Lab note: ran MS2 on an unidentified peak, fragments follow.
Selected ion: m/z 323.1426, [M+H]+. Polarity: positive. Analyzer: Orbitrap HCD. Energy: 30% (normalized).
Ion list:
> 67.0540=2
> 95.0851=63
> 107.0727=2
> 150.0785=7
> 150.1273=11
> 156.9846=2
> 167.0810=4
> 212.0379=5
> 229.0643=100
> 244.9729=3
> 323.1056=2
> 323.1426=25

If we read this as [M+H]+, the neutral should be 323.1426 - 1.0073 = 322.1353 Da.
Entry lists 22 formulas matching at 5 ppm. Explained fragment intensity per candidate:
C14H16F2N6O -0.1 ppm, 96%
C16H22N2O3S +0.7 ppm, 97%
C13H23FN2O4S -2.9 ppm, 97%
Tied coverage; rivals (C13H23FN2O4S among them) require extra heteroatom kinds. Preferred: C16H22N2O3S, +0.7 ppm, RDBE 7.
Candidate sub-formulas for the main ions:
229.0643 C9H13N2O3S+, loss of C7H10
212.0379 C9H10NO3S+, loss of C7H13N
150.0785 C8H10N2O+, loss of C8H13O2S
95.0851 C7H11+, loss of C9H12N2O3S
These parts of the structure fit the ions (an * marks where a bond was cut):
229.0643 *NC(=O)c1ccc(N(C)S(C)(=O)=O)cc1
212.0379 *C(=O)c1ccc(N(C)S(C)(=O)=O)cc1
150.0785 *NC(=O)c1ccc(N(*)C)cc1
95.0851 *C1CC2CCC1C2
What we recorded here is N-bicyclo[2.2.1]hept-2-yl-4-[methyl(methylsulfonyl)amino]benzamide, with formula C16H22N2O3S and SMILES CN(c1ccc(C(=O)NC2CC3CCC2C3)cc1)S(C)(=O)=O.
